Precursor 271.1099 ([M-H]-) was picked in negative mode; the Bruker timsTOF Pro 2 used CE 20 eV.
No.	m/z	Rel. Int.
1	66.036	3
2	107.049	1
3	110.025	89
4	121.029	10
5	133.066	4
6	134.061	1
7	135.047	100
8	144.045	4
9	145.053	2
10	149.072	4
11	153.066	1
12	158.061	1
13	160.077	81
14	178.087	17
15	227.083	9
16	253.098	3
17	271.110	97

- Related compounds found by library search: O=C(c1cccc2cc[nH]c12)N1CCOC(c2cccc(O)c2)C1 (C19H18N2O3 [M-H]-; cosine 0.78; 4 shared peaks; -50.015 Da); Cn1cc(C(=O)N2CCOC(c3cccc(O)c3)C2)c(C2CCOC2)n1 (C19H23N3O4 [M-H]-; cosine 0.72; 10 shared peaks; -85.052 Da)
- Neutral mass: 272.1161
- Possible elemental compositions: C15H16N2O3 (+4.0 ppm), C11H20F3O2P (+6.9 ppm), C11H22ClFO4 (-6.9 ppm); 27 CHNOPSFCl formulas within 10 ppm
- Best-fit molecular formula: C15H16N2O3
- Assign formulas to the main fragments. 227.083 C13H11N2O2-; 178.087 C10H12NO2-; 160.077 C10H10NO-; 149.072 C8H9N2O-; 144.045 C9H6NO-; 135.047 C8H7O2-; 121.029 C7H5O2-; 110.025 C5H4NO2-
- 2D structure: O=C(c1ccc[nH]1)N1CCOC(c2cccc(O)c2)C1
- Proposed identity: 3-[4-(1H-pyrrole-2-carbonyl)morpholin-2-yl]phenol
